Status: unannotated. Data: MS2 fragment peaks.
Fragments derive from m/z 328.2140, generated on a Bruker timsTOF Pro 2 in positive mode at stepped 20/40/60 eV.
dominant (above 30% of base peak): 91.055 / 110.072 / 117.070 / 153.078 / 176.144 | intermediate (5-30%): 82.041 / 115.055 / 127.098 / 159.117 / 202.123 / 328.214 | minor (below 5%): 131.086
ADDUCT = [M+H]+
FORMULA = C18H25N5O
SMILES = C(NC(=O)N1CC(C)(C)CC1c1ccccc1)c1ncnn1CC
